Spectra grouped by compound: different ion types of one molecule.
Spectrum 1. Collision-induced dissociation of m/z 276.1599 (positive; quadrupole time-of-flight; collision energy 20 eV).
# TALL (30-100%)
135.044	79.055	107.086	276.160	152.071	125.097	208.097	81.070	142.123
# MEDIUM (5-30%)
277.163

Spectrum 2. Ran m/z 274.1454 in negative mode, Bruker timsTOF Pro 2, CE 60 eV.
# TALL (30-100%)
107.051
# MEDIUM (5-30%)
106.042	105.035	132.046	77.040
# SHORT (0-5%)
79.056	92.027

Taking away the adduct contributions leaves 275.1526 from 276.1599 as [M+H]+, 275.1527 from 274.1454 as [M-H]-.
Question: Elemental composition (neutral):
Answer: C16H21NO3
Question: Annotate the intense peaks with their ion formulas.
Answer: from the [M+H]+ precursor, 152.071 C8H10NO2+, 135.044 C8H7O2+, 125.097 C8H13O+, 107.086 C8H11+, 79.055 C6H7+
Question: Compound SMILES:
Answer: Cc1ccc(O)c(C(=O)NC2CCOC(C3CC3)C2)c1
